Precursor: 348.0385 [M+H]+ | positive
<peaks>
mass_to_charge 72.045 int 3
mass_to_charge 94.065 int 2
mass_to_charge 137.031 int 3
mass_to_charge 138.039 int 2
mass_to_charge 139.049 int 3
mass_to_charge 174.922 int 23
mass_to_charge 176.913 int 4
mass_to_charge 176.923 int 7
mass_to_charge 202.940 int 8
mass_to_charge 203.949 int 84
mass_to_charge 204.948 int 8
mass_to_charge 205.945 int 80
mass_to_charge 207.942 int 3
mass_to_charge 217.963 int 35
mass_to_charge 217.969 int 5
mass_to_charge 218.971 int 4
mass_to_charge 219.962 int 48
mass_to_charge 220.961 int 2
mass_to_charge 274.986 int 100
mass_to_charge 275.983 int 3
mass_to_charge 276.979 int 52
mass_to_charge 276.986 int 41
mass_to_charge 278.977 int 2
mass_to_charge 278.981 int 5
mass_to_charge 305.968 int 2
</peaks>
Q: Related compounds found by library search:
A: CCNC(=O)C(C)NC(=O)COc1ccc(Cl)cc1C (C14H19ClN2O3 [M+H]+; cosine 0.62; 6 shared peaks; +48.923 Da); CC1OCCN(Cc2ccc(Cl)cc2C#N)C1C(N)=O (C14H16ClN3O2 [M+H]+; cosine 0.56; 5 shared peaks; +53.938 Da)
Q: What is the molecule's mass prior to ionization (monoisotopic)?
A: 347.0303
Q: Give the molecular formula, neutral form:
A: C12H18BrN3O2S
Q: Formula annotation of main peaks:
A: 274.986 C9H12BrN2OS+; 217.963 C7H9BrNS+; 203.949 C6H7BrNS+
Q: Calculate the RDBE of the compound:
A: 5
Q: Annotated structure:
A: CNC(=O)CN(C)C(=O)C(c1cc(Br)cs1)N(C)C
Q: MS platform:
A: Bruker timsTOF Pro 2
Q: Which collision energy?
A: 40 eV
Q: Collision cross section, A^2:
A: 170.4
